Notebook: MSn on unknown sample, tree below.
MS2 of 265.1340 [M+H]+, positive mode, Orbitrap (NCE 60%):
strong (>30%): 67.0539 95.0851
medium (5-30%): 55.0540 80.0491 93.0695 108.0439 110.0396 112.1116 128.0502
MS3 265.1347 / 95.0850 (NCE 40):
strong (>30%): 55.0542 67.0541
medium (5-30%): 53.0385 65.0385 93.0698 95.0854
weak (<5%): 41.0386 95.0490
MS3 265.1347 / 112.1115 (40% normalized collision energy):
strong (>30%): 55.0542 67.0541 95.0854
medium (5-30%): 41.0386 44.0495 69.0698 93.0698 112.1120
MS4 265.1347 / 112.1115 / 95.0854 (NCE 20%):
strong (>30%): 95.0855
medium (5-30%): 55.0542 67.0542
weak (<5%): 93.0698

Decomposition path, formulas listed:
C14H18FN2O2+, minus C7H7FN2O2 gives C7H11+
C14H18FN2O2+, minus C7H4FNO2 gives C7H14N+, minus H3N gives C7H11+
Formula: C14H17FN2O2
Translate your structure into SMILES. OC1(CNc2nc3c(F)cccc3o2)CCCCC1
